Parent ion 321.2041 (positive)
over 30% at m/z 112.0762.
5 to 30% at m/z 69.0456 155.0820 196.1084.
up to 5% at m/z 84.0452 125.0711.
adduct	[M+H]+
neutral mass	320.1961
formula	C15H24N6O2
smiles	C1(C)OCCN(Cc2ncnn2CC(C)C)C1c1nc(C)no1
instrument	Bruker timsTOF Pro 2
collision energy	40 eV
ccs	174.8
